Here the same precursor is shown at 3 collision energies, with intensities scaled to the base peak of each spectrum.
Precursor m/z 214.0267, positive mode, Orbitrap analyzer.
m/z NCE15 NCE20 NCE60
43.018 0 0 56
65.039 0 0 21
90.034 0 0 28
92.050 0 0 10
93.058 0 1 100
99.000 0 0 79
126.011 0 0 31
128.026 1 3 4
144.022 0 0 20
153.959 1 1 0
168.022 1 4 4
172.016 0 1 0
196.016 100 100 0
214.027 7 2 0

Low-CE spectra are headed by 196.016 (C9H7ClNO2+); high-CE spectra are headed by 93.058 (C6H7N+).
Adduct: [M+H]+
Fragments: 196.016 C9H7ClNO2+, 144.022 C6H7ClNO+, 126.011 C6H5ClN+, 93.058 C6H7N+, 92.050 C6H6N+, 90.034 C6H4N+, 43.018 C2H3O+
Formula: C9H8ClNO3
Smiles: CC(=O)Nc1ccc(Cl)c(C(=O)O)c1
Name: 5-acetamido-2-chlorobenzoic acid
